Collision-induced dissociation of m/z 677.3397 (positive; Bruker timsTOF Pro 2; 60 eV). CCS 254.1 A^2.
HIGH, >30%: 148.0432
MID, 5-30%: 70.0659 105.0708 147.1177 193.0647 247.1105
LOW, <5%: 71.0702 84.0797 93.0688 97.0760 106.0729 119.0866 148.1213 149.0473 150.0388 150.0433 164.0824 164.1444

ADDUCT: [2M+H]+
FORMULA: C17H26N2O3S
FRAGMENTS: 148.0432 C5H10NO2S+; 147.1177 C11H15+; 70.0659 C4H8N+
RDBE: 6
SMILES: Cc1ccc(C(C)(C)CNC(=O)C2CCCN2S(C)(=O)=O)cc1
